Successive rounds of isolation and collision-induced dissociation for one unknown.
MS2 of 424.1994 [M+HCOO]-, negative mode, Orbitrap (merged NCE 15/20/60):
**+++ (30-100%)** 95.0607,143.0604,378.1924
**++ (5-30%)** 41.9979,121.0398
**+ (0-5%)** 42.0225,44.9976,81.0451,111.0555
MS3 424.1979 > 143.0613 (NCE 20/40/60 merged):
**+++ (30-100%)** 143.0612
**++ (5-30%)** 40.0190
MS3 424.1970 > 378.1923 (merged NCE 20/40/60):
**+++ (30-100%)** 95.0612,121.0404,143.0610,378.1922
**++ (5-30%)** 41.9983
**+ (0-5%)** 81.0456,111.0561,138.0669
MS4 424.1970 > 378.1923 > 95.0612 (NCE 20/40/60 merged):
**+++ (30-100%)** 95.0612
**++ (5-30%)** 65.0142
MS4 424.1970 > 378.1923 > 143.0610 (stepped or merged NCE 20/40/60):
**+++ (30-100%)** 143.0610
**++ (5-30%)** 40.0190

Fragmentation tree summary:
C22H26N5O4- -(C13H19N3O4)-> C9H7N2-
C22H26N5O4- -(CH2O2)-> C21H24N5O2- -(C16H17N3O2)-> C5H7N2-
C22H26N5O4- -(CH2O2)-> C21H24N5O2- -(C12H17N3O2)-> C9H7N2-
Formula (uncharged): C21H25N5O2
Structure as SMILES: Cc1cc(CC(=O)NC2CC(Cn3ccnc3-c3ccccc3)CC2O)n[nH]1
